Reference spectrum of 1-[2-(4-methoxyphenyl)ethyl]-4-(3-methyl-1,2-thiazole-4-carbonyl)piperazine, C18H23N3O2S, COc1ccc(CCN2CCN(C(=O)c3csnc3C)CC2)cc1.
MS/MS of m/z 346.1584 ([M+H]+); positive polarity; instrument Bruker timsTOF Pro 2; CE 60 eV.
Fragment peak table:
mz_array: [105.0706, 79.0546, 126.0016, 103.0549, 77.0389, 135.0813, 120.0579, 84.9747]
intensity_array: [100, 71, 70, 70, 56, 55, 28, 24]
CCS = 186.4
